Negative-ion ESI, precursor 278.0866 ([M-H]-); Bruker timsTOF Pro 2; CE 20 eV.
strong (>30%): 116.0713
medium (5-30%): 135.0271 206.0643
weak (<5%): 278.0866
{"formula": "C14H17NO3S", "fragments": "206.0643 C11H12NOS-, 135.0271 C8H7S-, 116.0713 C5H10NO2-", "groups": "carboxylic acid, amide, thioether, benzene ring", "smiles": "CCN(CCC(=O)O)C(=O)C1CSc2ccccc21"}
